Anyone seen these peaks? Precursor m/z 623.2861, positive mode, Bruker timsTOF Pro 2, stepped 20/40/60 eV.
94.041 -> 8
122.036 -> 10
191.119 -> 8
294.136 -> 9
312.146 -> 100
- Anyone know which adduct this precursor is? [2M+H]+
- Formula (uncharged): C16H17N5O2
- Determine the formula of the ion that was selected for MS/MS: C32H35N10O4+
- Which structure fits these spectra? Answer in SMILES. O=C1CCCN1c1ccc(NC(=O)c2nccnc2N)cc1C
- Record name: 3-amino-N-[3-methyl-4-(2-oxopyrrolidin-1-yl)phenyl]pyrazine-2-carboxamide
